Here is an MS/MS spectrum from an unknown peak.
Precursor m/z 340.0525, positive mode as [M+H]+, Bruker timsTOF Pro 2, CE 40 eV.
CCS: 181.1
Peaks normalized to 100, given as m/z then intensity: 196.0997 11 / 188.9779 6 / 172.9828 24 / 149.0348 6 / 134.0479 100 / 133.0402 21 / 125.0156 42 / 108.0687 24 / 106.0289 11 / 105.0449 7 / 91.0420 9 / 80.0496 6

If [M+H]+ is correct, the neutral compound is 340.0525 - 1.0073 = 339.0452 Da.
Note: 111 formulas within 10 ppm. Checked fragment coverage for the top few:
C9H11F2N5O5S +1.0 ppm, 100%
C14H14ClN3O3S +2.3 ppm, 100%
C13H14N3O4PS +2.8 ppm, 100%
Fragment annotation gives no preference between C14H14ClN3O3S and C9H11F2N5O5S; C14H14ClN3O3S is the formula (+2.3 ppm, RDBE 9).
Formulas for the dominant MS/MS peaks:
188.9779 C7H6ClO2S+, loss of C7H9N3O
172.9828 C7H6ClOS+, loss of C7H9N3O2
133.0402 C7H5N2O+, loss of C7H10ClNO2S
125.0156 C7H6Cl+, loss of C7H9N3O3S; chlorobenzyl
108.0687 C6H8N2+, loss of C8H7ClNO3S
105.0449 C6H5N2+, loss of C8H10ClNO3S
91.0420 C6H5N+, loss of C8H10ClN2O3S
Annotated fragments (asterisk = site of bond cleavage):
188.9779 *S(=O)(=O)c1ccc(C)c(Cl)c1
133.0402 *c1cccc(NC(N)=O)c1
125.0156 *c1ccc(C)c(Cl)c1
108.0687 *Nc1cccc(N*)c1
What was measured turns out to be Cc1ccc(S(=O)(=O)Nc2cccc(NC(N)=O)c2)cc1Cl, i.e. C14H14ClN3O3S.
